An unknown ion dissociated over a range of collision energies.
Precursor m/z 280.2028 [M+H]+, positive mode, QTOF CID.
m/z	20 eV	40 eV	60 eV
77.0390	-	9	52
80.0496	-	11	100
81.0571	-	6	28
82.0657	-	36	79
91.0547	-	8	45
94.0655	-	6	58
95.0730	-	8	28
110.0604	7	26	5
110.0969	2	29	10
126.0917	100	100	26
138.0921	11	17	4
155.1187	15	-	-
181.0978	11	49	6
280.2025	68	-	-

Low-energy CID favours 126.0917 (C7H12NO+), whereas high-energy CID favours 80.0496 (C5H6N+).
{"fragments": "181.0978 C9H13N2O2+, 155.1187 C8H15N2O+, 138.0921 C8H12NO+, 126.0917 C7H12NO+, 110.0969 C7H12N+, 110.0604 C6H8NO+, 95.0730 C6H9N+, 94.0655 C6H8N+", "formula": "C15H25N3O2", "smiles": "C1(NC(=O)NCc2c(CC)noc2CC)CCCC1C", "name": "3-[(3,5-diethyl-1,2-oxazol-4-yl)methyl]-1-(2-methylcyclopentyl)urea"}
